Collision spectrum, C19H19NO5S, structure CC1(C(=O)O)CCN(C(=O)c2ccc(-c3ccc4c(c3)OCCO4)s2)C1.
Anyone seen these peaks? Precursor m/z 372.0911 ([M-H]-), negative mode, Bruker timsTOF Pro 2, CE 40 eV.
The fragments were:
Large, above 30% of base peak at m/z 217.0325 [C12H9O2S-].
Medium, 5-30% at m/z 189.0012 [C10H5O2S-].
Small, below 5% at m/z 187.0213 [C11H7OS-].
Collision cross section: 214.2
